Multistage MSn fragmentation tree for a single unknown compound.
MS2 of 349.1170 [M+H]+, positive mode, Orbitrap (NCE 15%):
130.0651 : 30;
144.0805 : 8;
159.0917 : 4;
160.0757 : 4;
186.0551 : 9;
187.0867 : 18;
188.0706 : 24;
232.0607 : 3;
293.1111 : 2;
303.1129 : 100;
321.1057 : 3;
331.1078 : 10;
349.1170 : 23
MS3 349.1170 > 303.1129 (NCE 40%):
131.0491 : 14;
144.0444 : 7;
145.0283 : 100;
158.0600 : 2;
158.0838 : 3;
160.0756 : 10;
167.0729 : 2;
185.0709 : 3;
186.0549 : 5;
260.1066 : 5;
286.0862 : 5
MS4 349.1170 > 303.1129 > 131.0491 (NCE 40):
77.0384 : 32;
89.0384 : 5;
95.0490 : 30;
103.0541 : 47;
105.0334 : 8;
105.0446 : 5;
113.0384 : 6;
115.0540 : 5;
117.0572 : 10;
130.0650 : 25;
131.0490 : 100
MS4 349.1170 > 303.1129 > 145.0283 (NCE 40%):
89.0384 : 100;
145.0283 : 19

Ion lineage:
C20H17N2O4+ -(CH2O2)-> C19H15N2O2+ -(C10H10N2)-> C9H5O2+
1. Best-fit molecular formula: C20H16N2O4
2. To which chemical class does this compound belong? Carboxylic acids and derivatives / Amino acids, peptides, and analogues
3. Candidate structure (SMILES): c1cccc2[nH]cc(CC(NC(=O)c3cc4ccccc4o3)C(=O)O)c12
